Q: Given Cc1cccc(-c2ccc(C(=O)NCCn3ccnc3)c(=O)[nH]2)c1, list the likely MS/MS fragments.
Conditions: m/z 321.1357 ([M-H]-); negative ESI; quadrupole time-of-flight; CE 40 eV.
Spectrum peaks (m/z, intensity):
big peaks: 67.0311 [C3H3N2-], 184.0773 [C12H10NO-] | mid-size peaks: 209.0718 [C13H9N2O-], 253.0986 [C15H13N2O2-] | small peaks: 223.0879 [C14H11N2O-], 321.1372 [C18H17N4O2-]
